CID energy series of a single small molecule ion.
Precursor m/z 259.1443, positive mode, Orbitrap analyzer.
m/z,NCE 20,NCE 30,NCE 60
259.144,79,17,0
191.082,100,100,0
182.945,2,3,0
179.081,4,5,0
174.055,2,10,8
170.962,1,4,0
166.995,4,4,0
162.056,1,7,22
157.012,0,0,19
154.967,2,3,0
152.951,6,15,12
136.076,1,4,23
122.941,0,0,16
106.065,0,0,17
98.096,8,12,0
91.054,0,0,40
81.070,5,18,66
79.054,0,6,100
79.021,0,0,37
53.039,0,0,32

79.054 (C6H7+) becomes the base peak at high energy, while 191.082 (C10H11N2O2+) holds that role at low energy.
Adduct: [M+H-H2O]+
Fragments: 191.082 C10H11N2O2+, 174.055 C10H8NO2+, 162.056 C9H8NO2+, 136.076 C8H10NO+, 106.065 C7H8N+, 98.096 C6H12N+, 91.054 C7H7+, 81.070 C6H9+
Formula: C15H20N2O3
Smiles: O=C(NCCC1(O)CCC1)Nc1cccc2c1CCO2
